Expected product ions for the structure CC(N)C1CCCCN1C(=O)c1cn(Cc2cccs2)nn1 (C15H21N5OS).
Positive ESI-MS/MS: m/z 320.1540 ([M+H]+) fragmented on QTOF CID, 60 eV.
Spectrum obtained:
mz | I(rel) | label
112.113 | 7 | C7H14N+
97.012 | 100 | C5H5S+
84.082 | 6 | C5H10N+
Collision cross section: 182.2
